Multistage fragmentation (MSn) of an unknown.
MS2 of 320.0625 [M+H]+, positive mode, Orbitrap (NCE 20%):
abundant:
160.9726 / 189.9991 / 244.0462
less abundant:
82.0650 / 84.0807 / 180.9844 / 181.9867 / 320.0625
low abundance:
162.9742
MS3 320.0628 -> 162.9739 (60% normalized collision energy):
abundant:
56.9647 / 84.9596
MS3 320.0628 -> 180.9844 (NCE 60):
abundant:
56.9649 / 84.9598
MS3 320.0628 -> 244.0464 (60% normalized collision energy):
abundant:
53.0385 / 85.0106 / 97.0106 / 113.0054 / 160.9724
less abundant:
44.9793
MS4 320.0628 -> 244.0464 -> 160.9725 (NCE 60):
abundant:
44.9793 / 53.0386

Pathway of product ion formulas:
C12H18NO5S2+ -(C2H4O3)-> C10H14NO2S2+ -(C5H9N)-> C5H5O2S2+
1. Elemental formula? C12H17NO5S2
2. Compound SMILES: Cc1ccsc1S(=O)(=O)N1CCC(OCC(=O)O)CC1
